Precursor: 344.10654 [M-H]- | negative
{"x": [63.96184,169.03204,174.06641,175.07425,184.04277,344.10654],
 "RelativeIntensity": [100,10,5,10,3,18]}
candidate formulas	C11H22Cl2FN5O2 (+1.0 ppm), C17H19N3O3S (-2.6 ppm), C17H16F5NO (-4.0 ppm), C9H17F6N3O4 (+4.3 ppm); 38 CHNOPSFCl formulas within 5 ppm
formula	C17H19N3O3S
precursor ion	C17H18N3O3S-
fragments	175.07425 C9H9N3O-; 174.06641 C9H8N3O-; 169.03204 C8H9O2S-; 63.96184 O2S-
smiles	Cc1cccc(CS(=O)(=O)NCc2ccc(-c3ccnn3C)o2)c1
instrument	Orbitrap ID-X
collision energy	30% (normalized)
